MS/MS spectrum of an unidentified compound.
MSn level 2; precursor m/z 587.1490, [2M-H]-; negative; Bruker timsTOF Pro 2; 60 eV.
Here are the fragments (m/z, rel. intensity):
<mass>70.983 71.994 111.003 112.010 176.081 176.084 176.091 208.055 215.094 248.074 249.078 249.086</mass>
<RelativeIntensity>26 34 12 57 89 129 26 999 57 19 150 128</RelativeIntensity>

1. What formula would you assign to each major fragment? 112.010 C4H4N2S-
2. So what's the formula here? C12H14N4O3S
3. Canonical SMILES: CCc1cc(C(=O)NCc2nc(C(=O)O)cs2)n(C)n1
